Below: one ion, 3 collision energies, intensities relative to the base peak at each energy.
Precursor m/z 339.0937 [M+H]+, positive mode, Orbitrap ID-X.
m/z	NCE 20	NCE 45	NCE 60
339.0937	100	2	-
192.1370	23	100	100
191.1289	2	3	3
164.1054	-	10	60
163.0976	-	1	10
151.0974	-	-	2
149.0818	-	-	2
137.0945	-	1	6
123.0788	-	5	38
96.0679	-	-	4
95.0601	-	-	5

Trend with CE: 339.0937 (C14H19N4O2S2+) dominant early, 192.1370 (C10H16N4+) dominant late.
1. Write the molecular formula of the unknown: C14H18N4O2S2
2. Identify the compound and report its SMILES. Cc1nc(N2CCCC2)nc(C)c1NS(=O)(=O)c1cccs1
